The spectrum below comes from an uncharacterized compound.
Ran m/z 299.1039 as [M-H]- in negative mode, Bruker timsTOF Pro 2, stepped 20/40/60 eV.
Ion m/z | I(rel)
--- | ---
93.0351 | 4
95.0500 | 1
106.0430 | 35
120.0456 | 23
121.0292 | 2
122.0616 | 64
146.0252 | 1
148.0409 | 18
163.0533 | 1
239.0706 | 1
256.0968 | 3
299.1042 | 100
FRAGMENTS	148.0409 C8H6NO2-; 122.0616 C7H8NO-; 120.0456 C7H6NO-; 106.0430 C7H6O-; 93.0351 C6H5O-
FORMULA	C16H16N2O4
GROUPS	phenol; urea; benzene ring
SMILES	O=C(NCc1cccc(O)c1)NCc1ccc2c(c1)OCO2
